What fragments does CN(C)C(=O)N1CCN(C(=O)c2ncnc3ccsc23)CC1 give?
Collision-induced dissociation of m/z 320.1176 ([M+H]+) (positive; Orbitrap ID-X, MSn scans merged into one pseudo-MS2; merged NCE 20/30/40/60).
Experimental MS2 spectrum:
M [5-30%]: 204.0227 [C9H6N3OS+]
S [30-100%]: 64.0181 [C4H2N+] / 72.0442 [C3H6NO+] / 135.0011 [C6H3N2S+] / 151.0324 / 247.0648 [C11H11N4OS+] / 275.0598 [C12H11N4O2S+] / 320.1173 [C14H18N5O2S+]
